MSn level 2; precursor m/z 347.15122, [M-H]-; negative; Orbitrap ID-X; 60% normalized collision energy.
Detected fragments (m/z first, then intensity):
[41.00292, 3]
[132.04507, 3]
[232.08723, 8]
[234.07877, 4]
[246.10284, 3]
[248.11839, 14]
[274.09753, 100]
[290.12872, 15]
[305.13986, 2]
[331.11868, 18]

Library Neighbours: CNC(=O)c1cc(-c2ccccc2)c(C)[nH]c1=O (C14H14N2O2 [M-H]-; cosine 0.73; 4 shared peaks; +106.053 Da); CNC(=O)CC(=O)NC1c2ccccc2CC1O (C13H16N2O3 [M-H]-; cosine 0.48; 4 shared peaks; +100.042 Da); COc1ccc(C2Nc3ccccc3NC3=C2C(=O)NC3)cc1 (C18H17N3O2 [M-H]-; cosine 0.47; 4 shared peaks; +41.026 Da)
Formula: C20H20N4O2
Precursor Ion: C20H19N4O2-
Rdbe: 13
Smiles: CCc1c(-c2ccc(C(=O)NC)nc2)cnc(N)c1-c1ccc(O)cc1
